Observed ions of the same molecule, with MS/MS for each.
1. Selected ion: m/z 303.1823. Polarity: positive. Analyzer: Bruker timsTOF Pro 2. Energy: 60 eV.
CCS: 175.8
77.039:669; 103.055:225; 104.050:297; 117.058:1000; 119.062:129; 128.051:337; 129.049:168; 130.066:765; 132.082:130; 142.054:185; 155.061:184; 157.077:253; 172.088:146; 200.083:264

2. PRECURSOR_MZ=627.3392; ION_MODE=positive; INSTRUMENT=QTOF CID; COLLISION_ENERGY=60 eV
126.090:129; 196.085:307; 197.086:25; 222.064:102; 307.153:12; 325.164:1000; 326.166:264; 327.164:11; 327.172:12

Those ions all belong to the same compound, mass 302.1750 from 303.1823 as [M+H]+, 302.1750 from 627.3392 as [2M+Na]+.
Q: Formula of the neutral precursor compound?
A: C16H22N4O2
Q: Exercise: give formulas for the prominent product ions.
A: from the [M+H]+ precursor, 200.083 C11H10N3O+; 157.077 C10H9N2+; 142.054 C9H6N2+; 128.051 C9H6N+; 77.039 C6H5+
Q: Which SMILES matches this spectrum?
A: Cc1cn(-c2ccccc2)nc1NC(=O)NCC(O)C(C)C
Q: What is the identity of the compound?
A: 3-(2-hydroxy-3-methylbutyl)-1-(4-methyl-1-phenyl-1H-pyrazol-3-yl)urea
